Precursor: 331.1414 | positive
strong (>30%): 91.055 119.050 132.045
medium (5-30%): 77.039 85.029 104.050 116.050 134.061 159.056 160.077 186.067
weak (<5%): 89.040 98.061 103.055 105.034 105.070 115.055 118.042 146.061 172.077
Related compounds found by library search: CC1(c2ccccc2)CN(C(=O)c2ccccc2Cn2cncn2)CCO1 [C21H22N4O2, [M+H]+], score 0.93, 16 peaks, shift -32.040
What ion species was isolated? [M+H]+
Which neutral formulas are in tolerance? C11H21F3N4O2S (+1.2 ppm), C16H18N4O4 (+4.0 ppm), C12H20FN6O2P (-8.5 ppm), C14H23F4O2P (-9.3 ppm); 57 CHNOPSFCl formulas within 10 ppm
Write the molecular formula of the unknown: C16H18N4O4
Can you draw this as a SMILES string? O=C(O)CC1CN(C(=O)c2ccccc2Cn2cncn2)CCO1
Instrument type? Bruker timsTOF Pro 2
Which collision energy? 60 eV
CCS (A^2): 169.2
